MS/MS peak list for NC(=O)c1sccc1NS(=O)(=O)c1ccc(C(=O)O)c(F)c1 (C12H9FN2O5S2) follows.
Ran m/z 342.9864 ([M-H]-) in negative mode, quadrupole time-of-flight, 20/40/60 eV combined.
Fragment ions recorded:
Weak [0-5%]: 172.0220 / 96.9991 [C4H3NS-] / 111.0248 [C6H4FO-] | Medium [5-30%]: 342.9882 [C12H8FN2O5S2-] / 98.0070 [C4H4NS-] / 192.0289 | Strong [30-100%]: 298.9967 [C11H8FN2O3S2-] / 255.9913 [C10H7FNO2S2-]
Ion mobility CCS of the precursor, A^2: 168.0
